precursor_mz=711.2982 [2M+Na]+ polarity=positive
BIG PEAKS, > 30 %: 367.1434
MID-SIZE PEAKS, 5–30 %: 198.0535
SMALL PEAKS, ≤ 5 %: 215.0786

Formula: C19H21FN2O3
Precursor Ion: C38H42F2N4NaO6+
Fragments: 367.1434 C19H21FN2NaO3+
Groups: amide; methoxy; benzene ring; pyridine; aryl fluoride
Smiles: c12[nH]c(=O)c(C(=O)NC(C)c3ccc(OC)c(F)c3)cc1CCCC2
Instrument: Bruker timsTOF Pro 2
Collision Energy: stepped 20/40/60 eV
Ccs: 264.8
